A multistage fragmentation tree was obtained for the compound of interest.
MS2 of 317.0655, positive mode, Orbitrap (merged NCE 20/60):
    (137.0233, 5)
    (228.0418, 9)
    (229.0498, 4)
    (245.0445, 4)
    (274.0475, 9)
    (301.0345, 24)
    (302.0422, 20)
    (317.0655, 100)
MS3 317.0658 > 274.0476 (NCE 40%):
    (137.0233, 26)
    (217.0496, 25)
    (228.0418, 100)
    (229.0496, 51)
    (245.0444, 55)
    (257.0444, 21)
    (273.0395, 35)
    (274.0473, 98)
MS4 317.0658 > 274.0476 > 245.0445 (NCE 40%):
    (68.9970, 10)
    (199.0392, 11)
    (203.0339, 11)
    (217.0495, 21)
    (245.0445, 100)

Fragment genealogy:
C16H13O7+ -(C2H3O)-> C14H10O6+ -(CHO)-> C13H9O5+
Q: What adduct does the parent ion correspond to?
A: [M+H]+
Q: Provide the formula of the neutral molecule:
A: C16H12O7
Q: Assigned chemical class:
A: Phenylpropanoids and polyketides / Flavonoids
Q: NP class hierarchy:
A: Shikimates and Phenylpropanoids > Flavonoids > Flavonols
Q: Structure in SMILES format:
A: COc1cc(O)cc2oc(-c3ccc(O)c(O)c3)c(O)c(=O)c12
Q: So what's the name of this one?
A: Azaleatin
Q: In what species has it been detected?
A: Rhododendron luteum, Rhododendron dauricum, Carya illinoinensis and 53 more
